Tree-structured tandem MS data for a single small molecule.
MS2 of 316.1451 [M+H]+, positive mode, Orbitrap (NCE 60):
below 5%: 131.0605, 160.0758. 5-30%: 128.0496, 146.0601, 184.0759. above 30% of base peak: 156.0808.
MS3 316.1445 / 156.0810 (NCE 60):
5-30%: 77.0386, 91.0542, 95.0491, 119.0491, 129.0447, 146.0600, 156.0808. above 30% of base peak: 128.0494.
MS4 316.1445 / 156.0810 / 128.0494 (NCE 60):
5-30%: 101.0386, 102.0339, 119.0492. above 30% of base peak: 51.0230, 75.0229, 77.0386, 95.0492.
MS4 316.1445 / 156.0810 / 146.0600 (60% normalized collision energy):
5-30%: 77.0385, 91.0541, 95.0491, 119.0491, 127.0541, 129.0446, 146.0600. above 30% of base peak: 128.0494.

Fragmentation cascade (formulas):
C20H18N3O+, minus C9H8N2O gives C11H10N+, minus C2H4 gives C9H6N+
Question: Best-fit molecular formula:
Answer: C20H17N3O
Question: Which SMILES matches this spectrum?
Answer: O=C(CCc1ccc2ccccc2n1)Nc1cccc2cc[nH]c12
